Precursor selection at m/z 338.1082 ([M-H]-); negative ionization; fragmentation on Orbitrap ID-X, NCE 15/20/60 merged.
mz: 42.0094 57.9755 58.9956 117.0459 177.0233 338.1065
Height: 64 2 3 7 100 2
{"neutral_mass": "339.1154", "fragments": "177.0233 C7H5N4S-", "formula": "C17H17N5OS", "rdbe": "12", "name": "N-(3-methylphenyl)-3-[(1-phenyl-1H-tetraazol-5-yl)sulfanyl]propanamide", "smiles": "Cc1cccc(NC(=O)CCSc2nnnn2-c2ccccc2)c1"}
